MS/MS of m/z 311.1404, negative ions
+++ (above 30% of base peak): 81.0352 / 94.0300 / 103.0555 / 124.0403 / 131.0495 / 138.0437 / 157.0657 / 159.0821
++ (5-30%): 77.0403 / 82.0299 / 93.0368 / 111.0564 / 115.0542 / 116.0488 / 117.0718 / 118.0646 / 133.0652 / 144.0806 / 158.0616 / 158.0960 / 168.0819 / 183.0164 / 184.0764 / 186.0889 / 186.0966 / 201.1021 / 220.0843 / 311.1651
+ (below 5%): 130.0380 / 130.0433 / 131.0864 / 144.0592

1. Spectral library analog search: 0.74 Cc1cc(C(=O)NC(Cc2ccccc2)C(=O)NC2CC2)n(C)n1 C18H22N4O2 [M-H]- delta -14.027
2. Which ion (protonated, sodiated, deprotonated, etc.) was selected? [M-H]-
3. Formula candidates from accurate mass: C18H20N2O3 (+0.9 ppm), C12H21N6O2P (+4.2 ppm), C15H27ClF2S (-4.3 ppm); 37 CHNOPSFCl formulas within 10 ppm
4. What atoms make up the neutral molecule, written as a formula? C18H20N2O3
5. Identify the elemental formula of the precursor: C18H19N2O3-
6. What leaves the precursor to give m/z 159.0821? C7H8N2O2
7. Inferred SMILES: Cc1ccoc1C(=O)NC(Cc1ccccc1)C(=O)NC1CC1
8. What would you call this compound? N-cyclopropyl-2-[(3-methylfuran-2-yl)formamido]-3-phenylpropanamide
9. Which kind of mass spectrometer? Bruker timsTOF Pro 2
10. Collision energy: 40 eV
11. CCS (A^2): 176.8
